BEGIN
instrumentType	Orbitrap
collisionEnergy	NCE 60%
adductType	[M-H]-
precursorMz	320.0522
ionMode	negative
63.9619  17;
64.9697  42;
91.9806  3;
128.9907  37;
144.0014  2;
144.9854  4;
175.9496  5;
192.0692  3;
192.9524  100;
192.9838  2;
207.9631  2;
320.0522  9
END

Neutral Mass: 321.0602
Precursor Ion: C13H16ClFNO3S-
Fragments: 128.9907 C6H3ClF-; 64.9697 HO2S-; 63.9619 O2S-
Formula: C13H17ClFNO3S
Rdbe: 5
Groups: sulfonamide; benzene ring; aryl fluoride; aryl chloride
Smiles: CC1(CNS(=O)(=O)c2ccc(F)c(Cl)c2)CCOCC1
Name: 3-CHLORO-4-FLUORO-N-[(4-METHYLOXAN-4-YL)METHYL]BENZENE-1-SULFONAMIDE
